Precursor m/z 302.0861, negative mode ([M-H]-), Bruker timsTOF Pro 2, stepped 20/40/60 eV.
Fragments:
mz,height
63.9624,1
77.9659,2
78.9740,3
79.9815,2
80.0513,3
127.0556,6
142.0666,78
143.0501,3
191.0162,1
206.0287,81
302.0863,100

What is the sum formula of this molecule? C16H17NO3S. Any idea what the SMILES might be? O=S(=O)(NC1C=CC(CO)C1)c1cccc2ccccc12.
